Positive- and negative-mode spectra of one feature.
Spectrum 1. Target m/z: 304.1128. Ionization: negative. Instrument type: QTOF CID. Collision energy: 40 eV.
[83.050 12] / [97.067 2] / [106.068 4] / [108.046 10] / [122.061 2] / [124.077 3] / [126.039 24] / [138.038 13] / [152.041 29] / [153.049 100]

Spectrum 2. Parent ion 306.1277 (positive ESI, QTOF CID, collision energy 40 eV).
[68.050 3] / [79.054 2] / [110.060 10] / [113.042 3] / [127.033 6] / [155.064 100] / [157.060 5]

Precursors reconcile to 305.1201 from 304.1128 as [M-H]-, 305.1204 from 306.1277 as [M+H]+.
formula: C15H19N3O2S
fragments: from the [M-H]- precursor, 153.049 C7H9N2S-, 152.041 C7H8N2S-, 138.038 C7H8NS-, 126.039 C6H8NS-, 108.046 C6H6NO-
smiles: c12nc(NC(=O)CCc3c(C)noc3C)sc1CCCC2
